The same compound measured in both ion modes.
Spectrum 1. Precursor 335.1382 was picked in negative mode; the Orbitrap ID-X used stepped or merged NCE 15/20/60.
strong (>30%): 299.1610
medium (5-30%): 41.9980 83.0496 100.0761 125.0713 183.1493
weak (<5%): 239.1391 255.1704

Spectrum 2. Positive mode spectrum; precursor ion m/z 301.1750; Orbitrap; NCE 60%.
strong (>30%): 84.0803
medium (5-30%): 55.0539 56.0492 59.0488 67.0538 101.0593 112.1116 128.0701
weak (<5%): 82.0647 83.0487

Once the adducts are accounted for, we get 300.1688 from 335.1382 as [M+Cl]-; 300.1677 from 301.1750 as [M+H]+.
{"formula": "C14H24N2O5", "fragments": "from the [M+H]+ precursor, 128.0701 C6H10NO2+; 84.0803 C5H10N+; 59.0488 C3H7O+; 56.0492 C3H6N+; 55.0539 C4H7+", "smiles": "O=C(O)CC(C)CC(=O)NC1CCN(C(=O)OCC)CC1"}
